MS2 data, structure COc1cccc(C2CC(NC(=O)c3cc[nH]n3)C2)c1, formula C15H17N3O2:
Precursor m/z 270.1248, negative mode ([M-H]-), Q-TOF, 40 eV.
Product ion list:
67.030 <28>, 110.035 <25>, 134.037 <5>, 136.052 <100>, 146.060 <13>
188.073 <4>
